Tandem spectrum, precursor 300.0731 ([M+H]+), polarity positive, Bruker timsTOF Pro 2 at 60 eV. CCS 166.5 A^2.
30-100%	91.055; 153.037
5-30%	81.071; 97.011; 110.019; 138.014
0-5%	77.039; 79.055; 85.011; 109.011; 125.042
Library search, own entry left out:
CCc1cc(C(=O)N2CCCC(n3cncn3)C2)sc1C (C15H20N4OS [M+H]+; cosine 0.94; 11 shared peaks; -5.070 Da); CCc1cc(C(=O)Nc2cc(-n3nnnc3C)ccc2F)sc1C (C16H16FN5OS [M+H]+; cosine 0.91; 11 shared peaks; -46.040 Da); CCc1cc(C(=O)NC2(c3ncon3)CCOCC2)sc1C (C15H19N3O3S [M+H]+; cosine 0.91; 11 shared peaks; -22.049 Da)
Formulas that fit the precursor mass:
C6H14F4N3O4P (+0.1 ppm), C13H17NO3S2 (+2.8 ppm), C12H12F2N3O2P (+7.7 ppm), C8H15FN3O6P (-8.1 ppm), C9H15ClFN3O5 (-8.7 ppm); 41 CHNOPSFCl formulas within 10 ppm
MolecularFormula:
C13H17NO3S2
Propose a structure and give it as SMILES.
CCc1cc(C(=O)NC2(C(=O)O)CCSC2)sc1C
What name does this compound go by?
3-(4-ethyl-5-methylthiophene-2-amido)thiolane-3-carboxylic acid
